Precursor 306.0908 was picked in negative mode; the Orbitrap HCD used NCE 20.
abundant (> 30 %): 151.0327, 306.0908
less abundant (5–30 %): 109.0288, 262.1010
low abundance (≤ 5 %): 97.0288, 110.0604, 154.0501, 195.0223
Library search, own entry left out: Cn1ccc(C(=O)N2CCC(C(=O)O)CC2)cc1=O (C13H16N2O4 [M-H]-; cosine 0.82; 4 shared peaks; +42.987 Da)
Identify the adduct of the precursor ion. [M-H]-
State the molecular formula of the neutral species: C14H17N3O3S
Major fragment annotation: 262.1010 C13H16N3OS-, 154.0501 C7H8NO3-, 151.0327 C7H7N2S-, 109.0288 C6H5O2-, 97.0288 C5H5O2-
Deduced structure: c12sc(C(=O)N3CCC(CC(=O)O)C3)cc1c(C)nn2C
